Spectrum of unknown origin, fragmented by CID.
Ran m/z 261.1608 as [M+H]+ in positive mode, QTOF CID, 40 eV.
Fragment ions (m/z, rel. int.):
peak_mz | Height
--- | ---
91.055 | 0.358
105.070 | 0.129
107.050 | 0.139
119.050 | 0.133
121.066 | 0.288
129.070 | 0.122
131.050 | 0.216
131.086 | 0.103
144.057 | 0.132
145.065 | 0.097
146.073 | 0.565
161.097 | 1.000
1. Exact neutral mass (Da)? 260.1525
2. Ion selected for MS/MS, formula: C15H21N2O2+
3. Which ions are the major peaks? 161.097 C11H13O+, 146.073 C10H10O+, 91.055 C7H7+
4. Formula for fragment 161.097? C11H13O+
5. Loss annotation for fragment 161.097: C4H8N2O
6. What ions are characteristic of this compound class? 91.055 = benzyl/tropylium
7. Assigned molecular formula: C15H20N2O2
8. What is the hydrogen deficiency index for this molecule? 7
9. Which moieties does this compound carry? amide, methoxy, secondary amine, benzene ring
10. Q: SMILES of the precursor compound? COc1cccc2c1CCC(NC1(C(N)=O)CC1)C2
